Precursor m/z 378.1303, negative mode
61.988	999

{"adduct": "[M+Cl]-", "candidate_formulas": "C18H19F2N5 (+0.1 ppm), C13H25N7S2 (-1.1 ppm), C15H26ClN5S (+3.4 ppm), C10H26N5O6P (-3.4 ppm), C17H23F2NO4 (+4.0 ppm); 20 CHNOPSFCl formulas within 5 ppm", "formula": "C18H19F2N5", "precursor_ion": "C18H19ClF2N5-", "instrument": "Orbitrap ID-X", "collision_energy": "NCE 15/20/60 merged"}
